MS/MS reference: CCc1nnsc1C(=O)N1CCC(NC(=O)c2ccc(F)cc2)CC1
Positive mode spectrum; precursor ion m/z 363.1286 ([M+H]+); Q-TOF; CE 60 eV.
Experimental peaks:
    123.0245 | 100 (C7H4FO+)
    95.0293 | 47 (C6H4F+)
    84.9736 | 6
    113.0061 | 3
    75.0224 | 3 (C6H3+)
CCS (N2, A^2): 185.5
